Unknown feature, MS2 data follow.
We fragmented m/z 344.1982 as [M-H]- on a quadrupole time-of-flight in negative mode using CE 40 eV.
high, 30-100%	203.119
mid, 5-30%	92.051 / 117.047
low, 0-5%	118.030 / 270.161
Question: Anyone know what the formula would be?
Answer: C19H27N3O3
Question: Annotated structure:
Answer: C1CCC(NC(=O)c2ccccc2NC(=O)CN2CCC(O)CC2)C1
